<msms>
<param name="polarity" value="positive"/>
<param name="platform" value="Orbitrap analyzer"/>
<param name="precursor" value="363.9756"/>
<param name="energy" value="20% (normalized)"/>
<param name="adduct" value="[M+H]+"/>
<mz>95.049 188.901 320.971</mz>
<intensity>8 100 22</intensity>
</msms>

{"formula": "C14H10BrN3O2S", "groups": "amide; benzene ring; thiophene; aryl bromide", "smiles": "Cc1ccc(-c2nnc(NC(=O)c3ccc(Br)s3)o2)cc1", "name": "KKL-10"}
